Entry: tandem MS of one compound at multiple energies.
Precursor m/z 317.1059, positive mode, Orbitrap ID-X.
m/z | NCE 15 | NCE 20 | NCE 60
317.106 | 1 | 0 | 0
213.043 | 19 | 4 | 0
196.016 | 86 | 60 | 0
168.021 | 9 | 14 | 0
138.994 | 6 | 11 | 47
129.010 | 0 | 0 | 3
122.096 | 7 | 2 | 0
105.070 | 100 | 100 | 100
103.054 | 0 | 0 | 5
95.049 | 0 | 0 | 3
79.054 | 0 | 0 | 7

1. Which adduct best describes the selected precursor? [M+H]+
2. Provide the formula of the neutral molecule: C17H17ClN2O2
3. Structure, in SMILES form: CC(NC(=O)CNC(=O)c1cccc(Cl)c1)c1ccccc1
